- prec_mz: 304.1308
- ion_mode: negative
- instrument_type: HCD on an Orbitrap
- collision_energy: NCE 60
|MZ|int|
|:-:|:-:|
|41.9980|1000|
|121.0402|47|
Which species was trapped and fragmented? [M-H]-
Q: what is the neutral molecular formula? C15H19N3O4
Calculated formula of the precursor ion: C15H18N3O4-
Give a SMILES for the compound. NC(=O)c1ccc(C(=O)N2CCC(CCC(=O)O)CC2)nc1
